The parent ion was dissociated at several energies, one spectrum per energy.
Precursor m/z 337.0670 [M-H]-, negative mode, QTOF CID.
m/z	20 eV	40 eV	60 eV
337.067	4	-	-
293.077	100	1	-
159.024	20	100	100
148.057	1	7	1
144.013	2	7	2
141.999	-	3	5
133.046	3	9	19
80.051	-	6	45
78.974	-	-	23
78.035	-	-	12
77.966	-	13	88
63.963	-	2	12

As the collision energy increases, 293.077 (C14H14FN2O2S-) gives way to 159.024 (C5H7N2O2S-) as the dominant ion.
Top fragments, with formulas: 293.077 C14H14FN2O2S-, 159.024 C5H7N2O2S-, 133.046 C9H6F-, 78.974 HNO2S-, 78.035 C5H4N-, 77.966 NO2S-, 63.963 O2S-. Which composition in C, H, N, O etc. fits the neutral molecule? C15H15FN2O4S. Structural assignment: Cn1cc(S(=O)(=O)NC2CCc3cc(F)ccc32)cc1C(=O)O.
